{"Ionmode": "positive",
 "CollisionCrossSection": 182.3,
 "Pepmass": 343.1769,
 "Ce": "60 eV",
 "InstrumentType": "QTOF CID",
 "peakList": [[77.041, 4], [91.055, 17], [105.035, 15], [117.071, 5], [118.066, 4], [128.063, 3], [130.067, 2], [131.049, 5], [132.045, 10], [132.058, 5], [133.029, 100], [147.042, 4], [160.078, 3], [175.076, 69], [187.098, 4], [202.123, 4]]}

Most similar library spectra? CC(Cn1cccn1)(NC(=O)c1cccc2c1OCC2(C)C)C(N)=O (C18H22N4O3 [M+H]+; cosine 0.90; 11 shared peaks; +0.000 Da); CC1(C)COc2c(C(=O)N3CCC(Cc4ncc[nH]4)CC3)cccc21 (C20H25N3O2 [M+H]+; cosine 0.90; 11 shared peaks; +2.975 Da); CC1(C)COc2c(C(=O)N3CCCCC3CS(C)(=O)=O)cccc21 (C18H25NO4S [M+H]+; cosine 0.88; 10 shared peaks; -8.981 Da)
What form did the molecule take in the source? [M+H]+
What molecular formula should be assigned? C18H22N4O3
Major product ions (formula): 133.029 C8H5O2+; 132.058 C7H6N3+; 132.045 C8H6NO+; 105.035 C7H5O+; 91.055 C7H7+
Candidate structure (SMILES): COc1ccc(CNC(=O)CNC(=O)C2CCc3[nH]ncc3C2)cc1
